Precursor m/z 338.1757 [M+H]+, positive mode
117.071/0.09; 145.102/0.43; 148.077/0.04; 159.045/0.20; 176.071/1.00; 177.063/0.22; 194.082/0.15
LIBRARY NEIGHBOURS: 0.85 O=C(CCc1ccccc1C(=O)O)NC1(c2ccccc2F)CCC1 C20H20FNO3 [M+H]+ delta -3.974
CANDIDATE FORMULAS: C21H23NO3 (+1.9 ppm), C14H20FN7O2 (+6.4 ppm), C10H23N7O6 (-7.6 ppm); 36 CHNOPSFCl formulas within 10 ppm
FORMULA: C21H23NO3
FRAGMENTS: 194.082 C10H12NO3+; 176.071 C10H10NO2+; 159.045 C10H7O2+; 148.077 C9H10NO+; 145.102 C11H13+; 117.071 C9H9+
GROUPS: carboxylic acid, amide, benzene ring
SMILES: Cc1ccccc1C1(NC(=O)CCc2ccccc2C(=O)O)CCC1
INSTRUMENT: Bruker timsTOF Pro 2
COLLISION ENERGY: 20 eV
CCS: 177.1
